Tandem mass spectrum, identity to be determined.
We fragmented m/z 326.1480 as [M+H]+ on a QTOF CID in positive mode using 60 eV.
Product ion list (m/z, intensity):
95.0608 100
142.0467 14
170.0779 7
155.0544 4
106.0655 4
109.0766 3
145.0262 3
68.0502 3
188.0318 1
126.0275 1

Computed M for [M+H]+: 326.1480 - 1.0073 = 325.1407
Mass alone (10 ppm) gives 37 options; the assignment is C16H18F3N3O, error +1.6 ppm, RDBE 8.
How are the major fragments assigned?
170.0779 C9H10F2N+, loss of C7H9FN2O
155.0544 C8H7F2N+, loss of C8H12FN2O
145.0262 C7H4F3+, loss of C9H15N3O
142.0467 C7H6F2N+, loss of C9H13FN2O
109.0766 C6H9N2+, loss of C10H10F3NO
95.0608 C5H7N2+, loss of C11H12F3NO
Which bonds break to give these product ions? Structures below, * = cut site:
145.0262 *c1ccc(C(F)(F)F)cc1
109.0766 *CCc1cnn(C)c1
95.0608 *Cc1cnn(C)c1
Taken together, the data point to CCN(C(=O)CCc1cnn(C)c1)c1ccc(C(F)(F)F)cc1 (C16H18F3N3O).
